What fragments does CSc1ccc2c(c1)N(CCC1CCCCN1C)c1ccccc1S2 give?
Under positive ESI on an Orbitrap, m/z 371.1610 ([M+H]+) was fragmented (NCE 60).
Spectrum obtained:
+++ (30-100%): 98.0963, 126.1277. ++ (5-30%): 58.0650, 70.0650. + (0-5%): 226.0692, 55.0541, 44.0495.
